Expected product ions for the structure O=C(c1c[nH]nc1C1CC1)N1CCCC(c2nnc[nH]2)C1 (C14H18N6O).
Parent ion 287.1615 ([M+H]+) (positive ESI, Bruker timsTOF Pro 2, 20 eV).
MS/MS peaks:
107.0605  4% (C6H7N2+); 135.0558  43% (C7H7N2O+); 153.1140  100% (C7H13N4+); 179.0936  15% (C8H11N4O+); 287.1622  39% (C14H19N6O+)
Ion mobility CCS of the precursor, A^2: 165.3
